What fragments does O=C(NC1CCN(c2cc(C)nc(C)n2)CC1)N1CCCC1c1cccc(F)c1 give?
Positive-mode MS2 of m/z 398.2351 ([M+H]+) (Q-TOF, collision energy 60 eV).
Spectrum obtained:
|m/e|Intensity|label|
|:---|:---|:---|
|109.045|5|C7H6F+|
|109.076|3|C6H9N2+|
|136.087|32|C7H10N3+|
|138.067|4|C6H8N3O+|
|149.077|4|C10H10F+|
|164.083|2||
|190.134|47|C11H16N3+|
|233.140|100|C12H17N4O+|
